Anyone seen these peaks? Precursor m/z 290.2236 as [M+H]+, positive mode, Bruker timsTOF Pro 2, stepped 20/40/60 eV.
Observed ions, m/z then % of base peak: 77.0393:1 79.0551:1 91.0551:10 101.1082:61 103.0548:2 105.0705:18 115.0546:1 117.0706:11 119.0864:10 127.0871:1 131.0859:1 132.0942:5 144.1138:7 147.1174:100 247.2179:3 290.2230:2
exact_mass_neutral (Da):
289.2154
What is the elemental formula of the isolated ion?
C17H28N3O+
Label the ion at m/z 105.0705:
C8H9+
What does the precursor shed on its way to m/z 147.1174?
C6H13N3O
Anything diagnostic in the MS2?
91.0551 = benzyl/tropylium
So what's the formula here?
C17H27N3O
functional_groups:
tertiary amine, urea, benzene ring
Suggested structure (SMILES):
CC(C)c1ccc(C(C)N2CCCN(C(N)=O)CC2)cc1
